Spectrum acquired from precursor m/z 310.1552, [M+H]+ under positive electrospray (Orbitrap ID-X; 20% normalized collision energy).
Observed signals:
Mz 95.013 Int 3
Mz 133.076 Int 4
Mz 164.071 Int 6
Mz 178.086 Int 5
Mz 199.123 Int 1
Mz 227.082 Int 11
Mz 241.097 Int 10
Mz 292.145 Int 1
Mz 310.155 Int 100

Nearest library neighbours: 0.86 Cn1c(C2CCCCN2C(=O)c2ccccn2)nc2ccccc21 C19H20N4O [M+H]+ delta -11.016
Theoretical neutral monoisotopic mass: 309.1477
Which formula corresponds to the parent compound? C18H19N3O2
SMILES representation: Cn1c(C2CCCCN2C(=O)c2ccco2)nc2ccccc21
